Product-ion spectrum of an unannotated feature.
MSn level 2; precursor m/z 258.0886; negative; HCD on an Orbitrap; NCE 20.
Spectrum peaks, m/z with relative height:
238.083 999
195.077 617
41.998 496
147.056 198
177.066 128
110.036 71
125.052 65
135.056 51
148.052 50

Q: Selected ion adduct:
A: [M-H]-
Q: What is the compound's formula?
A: C10H14FN3O4
Q: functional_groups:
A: alcohol, aniline nitrogen, pyrimidine
Q: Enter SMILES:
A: CC1(F)C(O)C(CO)OC1n1ccc(N)nc1=O
